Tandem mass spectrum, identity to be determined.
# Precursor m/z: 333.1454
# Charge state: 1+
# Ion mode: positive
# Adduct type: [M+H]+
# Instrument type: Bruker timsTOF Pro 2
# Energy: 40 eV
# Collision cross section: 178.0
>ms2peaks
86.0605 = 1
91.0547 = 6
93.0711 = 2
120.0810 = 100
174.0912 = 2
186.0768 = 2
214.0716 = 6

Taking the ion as [M+H]+, the neutral mass is 333.1454 - 1.0073 = 332.1381 Da.
Formula: C17H20N2O5, +2.7 ppm, RDBE 9 (one of 58 candidates at 10 ppm).
Which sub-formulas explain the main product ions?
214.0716 C9H12NO5+, loss of C8H9N
120.0810 C8H10N+, loss of C9H11NO5
91.0547 C7H7+, loss of C10H14N2O5
Here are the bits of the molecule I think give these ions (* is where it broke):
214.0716 *C(=O)CC(*)C(=O)N1CCOC(C(=O)O)C1
120.0810 *CN(*)c1ccc(C)cc1
91.0547 *c1ccc(C)cc1
Structure: Cc1ccc(N2CC(C(=O)N3CCOC(C(=O)O)C3)CC2=O)cc1 (C17H20N2O5).
